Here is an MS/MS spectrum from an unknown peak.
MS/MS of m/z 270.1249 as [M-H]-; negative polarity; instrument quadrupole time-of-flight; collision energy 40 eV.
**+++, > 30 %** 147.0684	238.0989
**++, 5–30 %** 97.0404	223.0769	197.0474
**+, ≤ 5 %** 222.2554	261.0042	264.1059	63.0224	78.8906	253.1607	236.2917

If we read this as [M-H]-, the neutral should be 270.1249 + 1.0073 = 271.1322 Da.
20 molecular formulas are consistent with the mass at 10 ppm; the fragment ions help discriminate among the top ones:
C15H17N3O2 +0.4 ppm, 96%
C7H19ClFN7O -0.7 ppm, 84%
C12H18FN3O3 -3.8 ppm, 91%
C13H22NO3P -5.7 ppm, 91%
C8H14FN9O +6.1 ppm, 91%
Note: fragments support C15H17N3O2 best. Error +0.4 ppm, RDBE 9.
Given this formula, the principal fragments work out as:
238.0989 C14H12N3O-, loss of methanol (CH4O)
147.0684 C9H9NO-, loss of C6H7N2O
97.0404 C4H5N2O-, loss of C11H11NO
Annotation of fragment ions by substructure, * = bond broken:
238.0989 *c1ccc2c(c1NC(=O)c1cc(C)n[nH]1)CCC2
147.0684 *Nc1c(O*)ccc2c1CCC2
97.0404 *C(=O)c1cc(*)n[nH]1
Final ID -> COc1ccc2c(c1NC(=O)c1cc(C)n[nH]1)CCC2 | C15H17N3O2
